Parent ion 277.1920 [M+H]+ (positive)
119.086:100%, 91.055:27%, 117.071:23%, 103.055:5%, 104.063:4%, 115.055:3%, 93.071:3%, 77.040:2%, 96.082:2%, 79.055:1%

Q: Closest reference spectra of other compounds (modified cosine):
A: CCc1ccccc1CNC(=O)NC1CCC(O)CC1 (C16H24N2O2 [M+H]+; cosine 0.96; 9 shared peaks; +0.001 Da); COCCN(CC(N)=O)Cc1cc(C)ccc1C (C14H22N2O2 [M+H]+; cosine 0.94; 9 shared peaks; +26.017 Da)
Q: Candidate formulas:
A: C14H29O3P (-2.6 ppm), C15H29ClO2 (-3.2 ppm), C16H24N2O2 (+3.4 ppm); 9 CHNOPSFCl formulas within 10 ppm
Q: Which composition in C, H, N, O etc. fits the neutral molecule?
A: C16H24N2O2
Q: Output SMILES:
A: CCc1ccccc1CN1CCCC(O)(CC(N)=O)C1
Q: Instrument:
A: Bruker timsTOF Pro 2
Q: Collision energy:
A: 40 eV
Q: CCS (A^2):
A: 164.9
